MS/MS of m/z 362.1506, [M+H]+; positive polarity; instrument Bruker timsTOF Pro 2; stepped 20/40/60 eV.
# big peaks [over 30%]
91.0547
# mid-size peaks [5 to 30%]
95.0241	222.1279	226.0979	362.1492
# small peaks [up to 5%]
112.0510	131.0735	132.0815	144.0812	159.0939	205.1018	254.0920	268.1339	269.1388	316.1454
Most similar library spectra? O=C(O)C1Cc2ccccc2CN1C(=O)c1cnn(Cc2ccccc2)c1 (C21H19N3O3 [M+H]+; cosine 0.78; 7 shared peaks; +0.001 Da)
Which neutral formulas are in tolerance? C21H19N3O3 (+1.9 ppm), C14H24N3O6P (+8.4 ppm), C11H23N9OS2 (-9.3 ppm); 81 CHNOPSFCl formulas within 10 ppm
What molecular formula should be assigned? C21H19N3O3
Determine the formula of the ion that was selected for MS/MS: C21H20N3O3+
Assign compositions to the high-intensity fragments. 316.1454 C20H18N3O+, 226.0979 C13H12N3O+, 132.0815 C9H10N+, 95.0241 C4H3N2O+, 91.0547 C7H7+
Precursor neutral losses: CH2O2 (formic acid (or H2O + CO)) to 316.1454
What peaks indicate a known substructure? 91.0547 = benzyl/tropylium
Proposed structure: O=C(NC1(C(=O)O)Cc2ccccc2C1)c1cnn(Cc2ccccc2)c1
